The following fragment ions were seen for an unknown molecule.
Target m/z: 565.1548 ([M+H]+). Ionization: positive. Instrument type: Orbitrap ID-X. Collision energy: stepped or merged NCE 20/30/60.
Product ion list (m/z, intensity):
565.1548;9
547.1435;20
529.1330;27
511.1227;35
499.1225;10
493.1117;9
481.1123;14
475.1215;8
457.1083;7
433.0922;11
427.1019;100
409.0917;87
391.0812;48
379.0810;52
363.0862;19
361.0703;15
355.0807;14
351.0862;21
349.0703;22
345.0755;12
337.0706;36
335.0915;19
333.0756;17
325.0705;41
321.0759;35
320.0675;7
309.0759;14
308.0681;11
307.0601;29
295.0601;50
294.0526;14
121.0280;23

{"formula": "C26H28O14", "smiles": "O=c1cc(-c2ccc(O)cc2)oc2c(C3OC(CO)C(O)C(O)C3O)c(O)c(C3OCC(O)C(O)C3O)c(O)c12", "name": "Vicenin-1"}
